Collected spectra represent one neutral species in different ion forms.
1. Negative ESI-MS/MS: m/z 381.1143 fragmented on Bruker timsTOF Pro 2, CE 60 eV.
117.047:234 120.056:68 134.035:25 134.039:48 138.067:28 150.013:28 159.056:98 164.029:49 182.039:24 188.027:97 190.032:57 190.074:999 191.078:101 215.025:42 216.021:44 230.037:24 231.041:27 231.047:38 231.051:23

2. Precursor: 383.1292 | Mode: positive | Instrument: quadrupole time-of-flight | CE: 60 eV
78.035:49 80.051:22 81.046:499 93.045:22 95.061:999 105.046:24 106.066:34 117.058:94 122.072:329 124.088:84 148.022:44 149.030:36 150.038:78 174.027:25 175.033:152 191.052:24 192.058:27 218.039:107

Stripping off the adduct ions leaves 382.1216 from 381.1143 as [M-H]-; 382.1219 from 383.1292 as [M+H]+.
Q: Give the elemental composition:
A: C18H18N6O2S
Q: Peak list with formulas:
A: from the [M+H]+ precursor, 218.039 C10H8N3OS+; 175.033 C9H7N2S+; 122.072 C6H8N3+; 117.058 C8H7N+; 95.061 C5H7N2+
Q: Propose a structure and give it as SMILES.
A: CNc1nc(C)cc(C(=O)Nc2nc(-c3ccc(NC(C)=O)cc3)cs2)n1
